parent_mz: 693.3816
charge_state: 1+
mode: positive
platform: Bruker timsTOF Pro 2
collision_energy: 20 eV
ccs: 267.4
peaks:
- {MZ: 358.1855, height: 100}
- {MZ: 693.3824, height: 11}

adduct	[2M+Na]+
formula	C16H25N5O3
